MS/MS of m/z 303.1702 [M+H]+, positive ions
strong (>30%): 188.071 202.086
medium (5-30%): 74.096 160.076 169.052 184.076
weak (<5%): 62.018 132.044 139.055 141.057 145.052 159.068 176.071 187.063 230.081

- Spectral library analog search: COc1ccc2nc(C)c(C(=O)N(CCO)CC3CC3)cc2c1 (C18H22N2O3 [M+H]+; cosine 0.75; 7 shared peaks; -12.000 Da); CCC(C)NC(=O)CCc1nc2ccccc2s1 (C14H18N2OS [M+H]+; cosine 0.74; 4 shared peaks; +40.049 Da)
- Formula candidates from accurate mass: C15H24F2N2S (+0.3 ppm), C17H22N2O3 (-0.4 ppm), C12H23ClN6O (+2.4 ppm), C12H25F3N2OS (-3.5 ppm); 13 CHNOPSFCl formulas within 5 ppm
- What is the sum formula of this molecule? C17H22N2O3
- Translate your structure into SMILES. CCCN(C)C(=O)CCc1cc2cc(OC)ccc2[nH]c1=O
- State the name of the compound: 3-(2-hydroxy-6-methoxyquinolin-3-yl)-N-methyl-N-propylpropanamide
- Which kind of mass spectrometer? Orbitrap ID-X
- Energy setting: NCE 60
